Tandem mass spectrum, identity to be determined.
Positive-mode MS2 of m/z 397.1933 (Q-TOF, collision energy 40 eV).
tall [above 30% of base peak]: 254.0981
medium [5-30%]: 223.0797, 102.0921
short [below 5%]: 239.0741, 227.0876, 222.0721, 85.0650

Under [M+H]+, neutral M equals 397.1933 - 1.0073 = 396.1860 Da.
90 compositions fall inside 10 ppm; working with C23H25FN2O3 (+2.8 ppm; RDBE 12).
How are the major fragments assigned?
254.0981 C16H13FNO+, loss of C7H13NO2
223.0797 C15H10FN+, loss of C8H16NO3
102.0921 C5H12NO+, loss of C18H14FNO2
85.0650 C5H9O+, loss of C18H17FN2O2
For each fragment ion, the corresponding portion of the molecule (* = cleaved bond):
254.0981 *Cc1c(-c2ccc(OC)cc2)[nH]c2ccc(F)cc12
223.0797 *Cc1c(-c2ccc(*)cc2)[nH]c2ccc(F)cc12
102.0921 *NCC1CCCO1
85.0650 *CC1CCCO1
The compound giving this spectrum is 3-[5-fluoro-2-(4-methoxyphenyl)-1H-indol-3-yl]-N-[(oxolan-2-yl)methyl]propanamide, C23H25FN2O3, SMILES COc1ccc(-c2[nH]c3ccc(F)cc3c2CCC(=O)NCC2CCCO2)cc1.
Can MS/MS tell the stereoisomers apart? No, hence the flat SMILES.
